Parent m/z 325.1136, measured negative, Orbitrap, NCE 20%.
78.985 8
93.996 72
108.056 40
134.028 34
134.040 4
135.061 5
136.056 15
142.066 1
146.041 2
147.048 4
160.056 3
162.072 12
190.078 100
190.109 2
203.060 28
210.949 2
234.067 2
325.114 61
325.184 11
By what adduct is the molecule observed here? [M-H]-
Give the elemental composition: C14H19FN4O2S
Fragment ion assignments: 203.060 C6H11N4O2S-; 190.078 C10H9FN3-; 134.028 C4H8NO2S-; 108.056 C5H6N3-; 93.996 CH4NO2S-
Which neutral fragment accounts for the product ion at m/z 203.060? C8H7F
Identify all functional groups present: sulfonamide, benzene ring, aryl fluoride
Give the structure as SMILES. CC(C)(NS(C)(=O)=O)c1cn(Cc2ccc(F)cc2C)nn1
